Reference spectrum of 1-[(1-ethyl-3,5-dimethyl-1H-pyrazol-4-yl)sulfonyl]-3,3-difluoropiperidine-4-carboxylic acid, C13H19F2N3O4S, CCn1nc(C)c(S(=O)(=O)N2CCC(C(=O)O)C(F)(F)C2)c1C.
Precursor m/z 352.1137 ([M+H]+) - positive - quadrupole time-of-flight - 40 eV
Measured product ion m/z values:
{"ms2": [[70.066, 6, "C4H8N+"], [95.061, 13, "C5H7N2+"], [96.069, 18, "C5H8N2+"], [96.081, 3], [97.076, 16, "C5H9N2+"], [99.043, 3, "C5H7O2+"], [108.046, 4], [108.081, 6], [109.077, 21], [111.056, 9], [124.100, 71, "C7H12N2+"], [128.052, 4], [139.088, 18], [141.012, 7, "C5H5N2OS+"], [141.103, 3], [159.022, 32, "C5H7N2O2S+"], [187.054, 100, "C7H11N2O2S+"], [216.079, 10], [288.115, 10], [352.116, 15, "C13H20F2N3O4S+"]]}
